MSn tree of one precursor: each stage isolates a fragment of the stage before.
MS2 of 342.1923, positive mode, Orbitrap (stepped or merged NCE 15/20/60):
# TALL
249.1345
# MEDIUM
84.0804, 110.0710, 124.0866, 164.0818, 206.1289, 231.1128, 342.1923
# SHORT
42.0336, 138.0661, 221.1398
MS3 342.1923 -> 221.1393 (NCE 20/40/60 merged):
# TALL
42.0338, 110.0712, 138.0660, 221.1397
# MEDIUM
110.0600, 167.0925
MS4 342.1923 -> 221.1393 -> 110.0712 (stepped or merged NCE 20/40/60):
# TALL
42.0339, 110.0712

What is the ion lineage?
C18H24N5O2+ -(C7H7NO)-> C11H17N4O+ -(C6H9NO)-> C5H8N3+
Question: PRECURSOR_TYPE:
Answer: [M+H]+
Question: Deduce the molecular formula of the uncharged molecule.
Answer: C18H23N5O2
Question: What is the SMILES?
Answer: CN(C(=O)C1CCCN(C(=O)Nc2ccccc2)C1)c1cnn(C)c1
